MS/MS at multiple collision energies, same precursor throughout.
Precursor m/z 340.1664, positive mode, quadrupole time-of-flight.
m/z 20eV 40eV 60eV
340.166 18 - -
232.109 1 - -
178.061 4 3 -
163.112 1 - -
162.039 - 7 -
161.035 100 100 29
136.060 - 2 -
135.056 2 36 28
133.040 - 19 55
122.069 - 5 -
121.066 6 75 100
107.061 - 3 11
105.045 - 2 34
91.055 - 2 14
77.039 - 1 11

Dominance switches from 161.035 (C8H5N2O2+) to 121.066 (C8H9O+) across the collision energy range.
- Which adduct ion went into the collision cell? [M+H]+
- What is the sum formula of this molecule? C19H21N3O3
- Top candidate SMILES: COc1ccc(CCC(C)NC(=O)c2ccc3[nH]c(=O)[nH]c3c2)cc1
